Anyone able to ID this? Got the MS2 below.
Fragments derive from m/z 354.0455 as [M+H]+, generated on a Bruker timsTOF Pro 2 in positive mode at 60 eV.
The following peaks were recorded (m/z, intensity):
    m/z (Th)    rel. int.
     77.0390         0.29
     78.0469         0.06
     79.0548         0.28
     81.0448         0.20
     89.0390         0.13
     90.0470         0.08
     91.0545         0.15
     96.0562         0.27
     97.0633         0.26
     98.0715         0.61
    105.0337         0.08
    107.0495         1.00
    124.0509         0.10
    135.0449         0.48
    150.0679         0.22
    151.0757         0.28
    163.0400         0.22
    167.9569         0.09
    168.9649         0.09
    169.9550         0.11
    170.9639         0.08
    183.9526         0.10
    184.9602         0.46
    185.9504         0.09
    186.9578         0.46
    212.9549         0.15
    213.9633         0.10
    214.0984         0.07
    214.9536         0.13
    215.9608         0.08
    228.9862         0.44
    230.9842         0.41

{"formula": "C14H16BrN3O3", "smiles": "COc1cc(Br)c(CC(=O)Nc2ccn(C)n2)cc1OC"}
